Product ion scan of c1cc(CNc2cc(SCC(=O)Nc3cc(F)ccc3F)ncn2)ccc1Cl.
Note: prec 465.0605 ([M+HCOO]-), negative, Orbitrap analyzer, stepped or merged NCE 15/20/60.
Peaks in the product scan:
peak_mz <- c(65.0139, 125.0046, 128.0310, 137.9886, 139.0201, 144.9921, 164.9993, 173.0386, 184.9869, 234.0428, 250.0200, 262.0201, 290.0152, 345.0720, 399.0485, 419.0548)
i <- c(18, 8, 15, 36, 6, 6, 12, 60, 12, 9, 17, 14, 92, 7, 10, 100)
